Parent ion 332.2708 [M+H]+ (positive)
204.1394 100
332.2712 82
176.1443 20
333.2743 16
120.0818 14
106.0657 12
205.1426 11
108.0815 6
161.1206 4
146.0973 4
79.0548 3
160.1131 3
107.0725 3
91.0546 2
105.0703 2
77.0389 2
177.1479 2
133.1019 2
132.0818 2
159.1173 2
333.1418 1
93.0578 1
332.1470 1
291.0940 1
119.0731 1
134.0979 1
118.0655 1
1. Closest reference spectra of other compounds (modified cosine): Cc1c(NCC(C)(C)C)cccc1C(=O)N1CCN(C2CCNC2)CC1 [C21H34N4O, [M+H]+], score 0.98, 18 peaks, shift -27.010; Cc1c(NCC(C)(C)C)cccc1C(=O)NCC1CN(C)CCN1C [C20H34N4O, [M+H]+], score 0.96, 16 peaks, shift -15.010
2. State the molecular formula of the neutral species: C20H33N3O
3. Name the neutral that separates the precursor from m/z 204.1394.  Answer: C7H16N2
4. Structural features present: amide, tertiary amine, aniline nitrogen, benzene ring, pyrrolidine
5. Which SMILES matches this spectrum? Cc1c(NCC(C)(C)C)cccc1C(=O)N1CCC(CN(C)C)C1
6. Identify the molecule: 3-{3-[(dimethylamino)methyl]pyrrolidine-1-carbonyl}-N-(2,2-dimethylpropyl)-2-methylaniline
7. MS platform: Bruker timsTOF Pro 2
8. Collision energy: stepped 20/40/60 eV
9. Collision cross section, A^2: 191.7
